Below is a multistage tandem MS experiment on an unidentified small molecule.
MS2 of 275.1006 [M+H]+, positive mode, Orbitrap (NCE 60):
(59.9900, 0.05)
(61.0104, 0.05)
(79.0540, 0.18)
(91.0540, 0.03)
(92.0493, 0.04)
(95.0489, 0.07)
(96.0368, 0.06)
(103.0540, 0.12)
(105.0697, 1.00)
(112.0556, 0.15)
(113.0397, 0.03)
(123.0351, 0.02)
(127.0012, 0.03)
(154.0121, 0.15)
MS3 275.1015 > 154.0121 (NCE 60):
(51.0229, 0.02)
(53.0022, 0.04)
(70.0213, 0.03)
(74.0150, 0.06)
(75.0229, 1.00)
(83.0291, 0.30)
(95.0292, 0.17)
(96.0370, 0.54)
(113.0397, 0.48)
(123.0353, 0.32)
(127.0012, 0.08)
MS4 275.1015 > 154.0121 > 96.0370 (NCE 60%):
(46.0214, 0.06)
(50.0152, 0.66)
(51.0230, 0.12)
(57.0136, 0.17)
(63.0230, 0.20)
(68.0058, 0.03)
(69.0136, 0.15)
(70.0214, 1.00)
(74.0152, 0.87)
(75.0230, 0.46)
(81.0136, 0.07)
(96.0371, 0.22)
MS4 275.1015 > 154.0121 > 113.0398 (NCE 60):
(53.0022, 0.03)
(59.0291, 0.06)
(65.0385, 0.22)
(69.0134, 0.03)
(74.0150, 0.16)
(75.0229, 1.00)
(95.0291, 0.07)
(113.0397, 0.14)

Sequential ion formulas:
C15H16FN2S+ -(C8H11N)-> C7H5FNS+ -(CNS)-> C6H5F+
{"formula": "C15H15FN2S", "smiles": "CC(NC(=S)Nc1ccc(F)cc1)c1ccccc1"}
